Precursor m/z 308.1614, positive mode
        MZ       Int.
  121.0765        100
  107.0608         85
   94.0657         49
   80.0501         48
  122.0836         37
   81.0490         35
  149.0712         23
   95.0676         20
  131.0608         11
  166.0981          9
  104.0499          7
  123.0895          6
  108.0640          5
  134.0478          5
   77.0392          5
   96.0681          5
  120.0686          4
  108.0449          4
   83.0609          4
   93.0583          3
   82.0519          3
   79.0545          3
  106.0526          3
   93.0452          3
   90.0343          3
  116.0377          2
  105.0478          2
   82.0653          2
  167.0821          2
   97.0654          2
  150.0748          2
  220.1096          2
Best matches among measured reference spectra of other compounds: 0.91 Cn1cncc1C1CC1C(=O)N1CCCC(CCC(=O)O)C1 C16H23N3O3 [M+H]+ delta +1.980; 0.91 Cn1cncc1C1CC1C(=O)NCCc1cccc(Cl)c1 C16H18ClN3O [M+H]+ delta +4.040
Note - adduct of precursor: [M+H]+
What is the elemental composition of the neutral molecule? C15H21N3O4
Formula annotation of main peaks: 149.0712 C8H9N2O+; 121.0765 C7H9N2+; 107.0608 C6H7N2+; 94.0657 C6H8N+; 80.0501 C5H6N+
Give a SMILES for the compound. C1(CC(=O)O)(NC(=O)C2CC2c2cncn2C)CCCOC1
Instrument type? Bruker timsTOF Pro 2
Energy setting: 60 eV
CCS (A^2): 176.8
